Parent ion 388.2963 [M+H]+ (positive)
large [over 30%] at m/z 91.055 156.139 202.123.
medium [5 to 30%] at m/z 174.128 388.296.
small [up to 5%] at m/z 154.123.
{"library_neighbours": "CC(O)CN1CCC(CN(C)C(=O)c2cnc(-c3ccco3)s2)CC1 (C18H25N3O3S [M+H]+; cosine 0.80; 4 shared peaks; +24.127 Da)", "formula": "C23H37N3O2", "fragments": "202.123 C13H16NO+, 174.128 C12H16N+, 156.139 C9H18NO+, 91.055 C7H7+", "smiles": "CC(O)CN1CCC(CN(C)C(=O)C2CCN(Cc3ccccc3)CC2)CC1", "instrument": "Bruker timsTOF Pro 2", "collision_energy": "40 eV", "ccs": "197.8"}
